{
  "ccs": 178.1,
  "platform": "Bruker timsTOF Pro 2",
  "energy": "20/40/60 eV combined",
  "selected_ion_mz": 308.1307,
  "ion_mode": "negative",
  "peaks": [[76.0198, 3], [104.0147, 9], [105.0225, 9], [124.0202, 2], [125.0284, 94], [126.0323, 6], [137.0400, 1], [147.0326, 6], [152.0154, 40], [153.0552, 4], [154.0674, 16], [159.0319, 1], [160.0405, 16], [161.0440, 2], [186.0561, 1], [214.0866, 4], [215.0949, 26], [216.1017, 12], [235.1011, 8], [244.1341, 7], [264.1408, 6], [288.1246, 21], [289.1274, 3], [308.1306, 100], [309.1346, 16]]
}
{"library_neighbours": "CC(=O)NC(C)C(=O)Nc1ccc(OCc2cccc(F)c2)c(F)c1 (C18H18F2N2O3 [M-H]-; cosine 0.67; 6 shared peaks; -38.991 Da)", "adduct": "[M-H]-", "candidate_formulas": "C16H20FNO4 (+1.1 ppm), C16H23NO3S (-6.1 ppm), C14H20ClN5O (+7.6 ppm), C13H24FNO4S (-9.8 ppm); 31 CHNOPSFCl formulas within 10 ppm", "formula": "C16H20FNO4", "fragments": "288.1246 C16H18NO4-, 215.0949 C13H13NO2-, 154.0674 C8H9FNO-, 152.0154 C7H3FNO2-, 125.0284 C6H4FNO-", "smiles": "CCOc1ccc(NC(=O)C2CCCC(C(=O)O)C2)c(F)c1"}
